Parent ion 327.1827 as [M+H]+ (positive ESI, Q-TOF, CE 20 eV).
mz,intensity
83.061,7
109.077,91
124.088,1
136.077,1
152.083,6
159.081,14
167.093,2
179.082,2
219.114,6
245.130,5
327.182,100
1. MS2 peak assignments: 245.130 C14H17N2O2+; 219.114 C12H15N2O2+; 159.081 C11H11O+; 152.083 C7H10N3O+; 109.077 C6H9N2+; 83.061 C4H7N2+
2. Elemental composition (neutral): C18H22N4O2
3. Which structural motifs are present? urea; benzene ring; pyrazole; alkyne
4. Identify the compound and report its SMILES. C(C)(NC(=O)NC(C)c1cnn(C)c1)c1cccc(OCC#C)c1
